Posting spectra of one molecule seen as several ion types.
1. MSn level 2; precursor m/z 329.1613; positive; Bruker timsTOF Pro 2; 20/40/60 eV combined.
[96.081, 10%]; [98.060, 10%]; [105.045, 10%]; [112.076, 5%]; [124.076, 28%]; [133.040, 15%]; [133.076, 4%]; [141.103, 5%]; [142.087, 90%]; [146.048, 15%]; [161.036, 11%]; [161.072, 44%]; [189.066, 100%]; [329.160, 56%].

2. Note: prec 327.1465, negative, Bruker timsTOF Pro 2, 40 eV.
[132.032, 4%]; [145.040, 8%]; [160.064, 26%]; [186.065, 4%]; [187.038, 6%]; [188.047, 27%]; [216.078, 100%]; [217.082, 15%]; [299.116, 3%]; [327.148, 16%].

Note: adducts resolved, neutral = 328.1540 from 329.1613 as [M+H]+, 328.1538 from 327.1465 as [M-H]-.
- Determine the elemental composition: C17H20N4O3
- Note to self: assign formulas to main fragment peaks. from the [M+H]+ precursor, 189.066 C10H9N2O2+; 161.072 C9H9N2O+; 146.048 C8H6N2O+; 133.040 C7H5N2O+; 124.076 C7H10NO+
- Structure, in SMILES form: C1(=O)CCCN1C1CN(C(=O)c2ccc3[nH]c(=O)n(CC)c3c2)C1
